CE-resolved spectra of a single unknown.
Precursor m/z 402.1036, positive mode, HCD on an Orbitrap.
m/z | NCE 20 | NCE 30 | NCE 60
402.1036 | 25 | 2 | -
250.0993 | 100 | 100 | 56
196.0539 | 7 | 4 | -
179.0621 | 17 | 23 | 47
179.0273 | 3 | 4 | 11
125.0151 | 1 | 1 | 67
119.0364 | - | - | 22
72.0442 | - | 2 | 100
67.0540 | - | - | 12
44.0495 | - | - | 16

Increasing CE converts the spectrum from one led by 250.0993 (C14H17ClNO+) to one led by 72.0442 (C3H6NO+).
{"adduct": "[M+H]+", "formula": "C20H20ClN3O2S", "smiles": "n1cn(CCNC(=O)C2(c3ccc(Cl)cc3)CCCC2)c(=O)c2sccc12"}
